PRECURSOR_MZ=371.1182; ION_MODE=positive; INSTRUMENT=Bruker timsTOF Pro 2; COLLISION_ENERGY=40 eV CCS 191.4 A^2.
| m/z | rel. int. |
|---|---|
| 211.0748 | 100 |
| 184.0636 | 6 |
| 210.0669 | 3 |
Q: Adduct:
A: [M+H]+
Q: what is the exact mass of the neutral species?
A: 370.1100
Q: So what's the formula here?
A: C18H18N4O3S
Q: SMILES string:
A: CC(C)(C#N)CCS(=O)(=O)Nc1ccc2nc(-c3ccccn3)oc2c1
